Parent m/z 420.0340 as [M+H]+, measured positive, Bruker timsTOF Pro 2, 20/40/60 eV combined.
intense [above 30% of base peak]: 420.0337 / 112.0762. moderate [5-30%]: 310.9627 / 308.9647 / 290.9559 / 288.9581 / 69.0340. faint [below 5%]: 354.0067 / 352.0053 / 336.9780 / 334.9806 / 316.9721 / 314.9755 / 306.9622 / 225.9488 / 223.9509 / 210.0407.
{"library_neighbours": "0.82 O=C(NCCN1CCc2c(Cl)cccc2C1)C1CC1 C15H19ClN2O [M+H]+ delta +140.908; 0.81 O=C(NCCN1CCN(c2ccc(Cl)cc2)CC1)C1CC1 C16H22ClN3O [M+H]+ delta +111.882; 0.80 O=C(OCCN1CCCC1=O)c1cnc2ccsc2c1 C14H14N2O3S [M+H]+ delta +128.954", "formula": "C16H14BrF4N3O", "smiles": "O=C(NCCNc1cc(C(F)(F)F)nc2c(F)cc(Br)cc12)C1CC1"}
